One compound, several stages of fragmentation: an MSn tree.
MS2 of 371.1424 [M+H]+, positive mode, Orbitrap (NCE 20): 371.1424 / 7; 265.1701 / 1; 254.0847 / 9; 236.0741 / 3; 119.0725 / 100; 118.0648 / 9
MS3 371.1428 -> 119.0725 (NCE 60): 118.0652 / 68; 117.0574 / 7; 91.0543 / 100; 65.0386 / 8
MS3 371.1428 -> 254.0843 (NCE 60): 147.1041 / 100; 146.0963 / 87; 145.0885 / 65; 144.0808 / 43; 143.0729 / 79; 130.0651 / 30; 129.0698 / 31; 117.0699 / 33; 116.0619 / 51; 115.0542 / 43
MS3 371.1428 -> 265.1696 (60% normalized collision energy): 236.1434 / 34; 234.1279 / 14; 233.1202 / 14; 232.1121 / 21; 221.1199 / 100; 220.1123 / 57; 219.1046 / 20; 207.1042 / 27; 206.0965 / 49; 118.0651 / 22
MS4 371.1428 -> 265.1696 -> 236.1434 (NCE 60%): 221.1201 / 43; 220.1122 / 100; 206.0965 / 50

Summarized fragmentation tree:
C20H23N2O3S+ -(C12H14NO3S)-> C8H9N+
C20H23N2O3S+ -(C8H7N)-> C12H16NO3S+
Which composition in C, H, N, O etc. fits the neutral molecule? C20H22N2O3S. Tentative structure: CC(=O)N1CCc2ccc(S(=O)(=O)N3CCc4ccccc43)cc2CC1.
